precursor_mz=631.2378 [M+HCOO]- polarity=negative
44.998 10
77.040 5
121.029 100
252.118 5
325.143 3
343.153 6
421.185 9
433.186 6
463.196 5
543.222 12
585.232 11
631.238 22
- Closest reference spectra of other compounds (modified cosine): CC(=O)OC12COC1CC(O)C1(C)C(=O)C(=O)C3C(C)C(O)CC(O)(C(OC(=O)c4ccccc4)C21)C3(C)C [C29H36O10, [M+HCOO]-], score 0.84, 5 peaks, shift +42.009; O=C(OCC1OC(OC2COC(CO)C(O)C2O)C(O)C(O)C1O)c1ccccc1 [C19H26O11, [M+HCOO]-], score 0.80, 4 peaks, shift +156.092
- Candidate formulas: C19H39ClN10O7S (-2.8 ppm), C31H38O11 (-3.1 ppm), C19H37F2N10O5PS (+3.6 ppm), C22H33F6N8O2P (+4.7 ppm), C23H44FN4O6PS2 (-4.8 ppm); 299 CHNOPSFCl formulas within 5 ppm
- Candidate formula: C31H38O11
- Fragmentation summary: 585.232 C31H37O11-; 543.222 C29H35O10-; 433.186 C23H29O8-; 421.185 C22H29O8-; 343.153 C20H23O5-; 121.029 C7H5O2-; 77.040 C6H5-; 44.998 CHO2-
- Give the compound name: Baccatin III
- Give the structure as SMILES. CC(=O)OC1C(=O)C2(C)C(O)CC3OCC3(OC(C)=O)C2C(OC(=O)c2ccccc2)C2(O)CC(O)C(C)=C1C2(C)C
- Identify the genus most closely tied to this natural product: Taxus
- Which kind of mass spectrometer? Orbitrap ID-X, MSn scans merged into one pseudo-MS2
- Collision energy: merged NCE 15/20/40/60
